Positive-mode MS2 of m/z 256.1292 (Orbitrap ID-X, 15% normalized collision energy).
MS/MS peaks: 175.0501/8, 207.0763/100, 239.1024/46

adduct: [M+NH4]+
formula: C11H14N2O4
class: Benzenoids / Benzene and substituted derivatives
smiles: COC(=O)Nc1ccc(C)c(NC(=O)OC)c1
name: Obtucarbamate A
